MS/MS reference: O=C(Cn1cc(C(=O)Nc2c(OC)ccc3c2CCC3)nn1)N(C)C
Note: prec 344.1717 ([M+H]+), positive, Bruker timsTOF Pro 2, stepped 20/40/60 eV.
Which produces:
86.0609 38
115.0872 12
125.0716 7
153.0665 55
160.0764 12
164.1077 6
201.0920 12
213.1031 11
229.0979 100
243.1137 21
301.1431 33
344.1725 11
